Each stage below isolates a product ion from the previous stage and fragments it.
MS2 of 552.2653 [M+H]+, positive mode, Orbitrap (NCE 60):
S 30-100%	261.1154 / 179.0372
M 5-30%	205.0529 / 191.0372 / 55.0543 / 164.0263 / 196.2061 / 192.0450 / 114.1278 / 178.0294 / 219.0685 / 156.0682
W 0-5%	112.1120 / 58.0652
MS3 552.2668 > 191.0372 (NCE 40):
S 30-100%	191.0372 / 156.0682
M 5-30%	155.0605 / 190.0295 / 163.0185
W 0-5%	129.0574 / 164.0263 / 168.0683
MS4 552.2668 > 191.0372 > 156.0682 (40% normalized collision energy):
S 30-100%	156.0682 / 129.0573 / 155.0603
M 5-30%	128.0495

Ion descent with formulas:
C31H40Cl2N5+ -(C21H32ClN3)-> C10H8ClN2+ -(Cl)-> C10H8N2+
Which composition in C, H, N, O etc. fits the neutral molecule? C31H39Cl2N5. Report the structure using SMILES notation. CN(CCCCCCNc1ccnc2cc(Cl)ccc12)CCCCCCNc1ccnc2cc(Cl)ccc12.
